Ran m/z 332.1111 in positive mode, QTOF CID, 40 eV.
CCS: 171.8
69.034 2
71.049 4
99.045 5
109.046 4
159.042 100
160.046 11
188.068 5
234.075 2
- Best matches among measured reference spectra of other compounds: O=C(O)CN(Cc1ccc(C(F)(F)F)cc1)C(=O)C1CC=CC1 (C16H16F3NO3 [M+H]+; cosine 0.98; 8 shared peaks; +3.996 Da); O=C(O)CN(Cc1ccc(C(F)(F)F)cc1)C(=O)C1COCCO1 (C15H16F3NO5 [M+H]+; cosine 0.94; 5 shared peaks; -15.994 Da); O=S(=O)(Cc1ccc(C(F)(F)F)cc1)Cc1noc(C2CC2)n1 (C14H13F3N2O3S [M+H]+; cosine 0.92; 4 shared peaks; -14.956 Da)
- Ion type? [M+H]+
- What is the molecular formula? C15H16F3NO4
- What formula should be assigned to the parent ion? C15H17F3NO4+
- IHD? 7
- Please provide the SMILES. O=C(O)CN(Cc1ccc(C(F)(F)F)cc1)C(=O)C1CCOC1
